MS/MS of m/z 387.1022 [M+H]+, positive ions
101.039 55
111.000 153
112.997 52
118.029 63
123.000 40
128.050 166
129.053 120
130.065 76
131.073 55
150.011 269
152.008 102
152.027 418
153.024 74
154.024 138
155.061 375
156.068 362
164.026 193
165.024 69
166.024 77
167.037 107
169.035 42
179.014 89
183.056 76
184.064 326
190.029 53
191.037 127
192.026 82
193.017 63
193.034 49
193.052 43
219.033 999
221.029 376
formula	C19H16ClFN4O2
precursor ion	C19H17ClFN4O2+
rdbe	13
smiles	CC(=O)Nc1ccc(F)c(NC(=O)c2cnn(-c3ccccc3Cl)c2C)c1
instrument	Bruker timsTOF Pro 2
collision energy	60 eV
ccs	182.9
